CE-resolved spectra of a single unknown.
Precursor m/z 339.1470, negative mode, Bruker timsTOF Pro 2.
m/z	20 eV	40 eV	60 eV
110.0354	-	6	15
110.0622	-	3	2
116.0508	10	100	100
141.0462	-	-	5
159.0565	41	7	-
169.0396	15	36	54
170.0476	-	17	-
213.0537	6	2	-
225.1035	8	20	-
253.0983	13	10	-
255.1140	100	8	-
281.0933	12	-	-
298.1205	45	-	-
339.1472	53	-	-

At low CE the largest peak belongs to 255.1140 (C15H15N2O2-); by high CE, 116.0508 (C8H6N-) is largest.
Adduct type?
[M-H]-
Which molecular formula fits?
C18H20N4O3
Identify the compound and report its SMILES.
c1cc(C#N)cc(C)c1C(=O)NC(c1nc(C)no1)C1CCOCC1
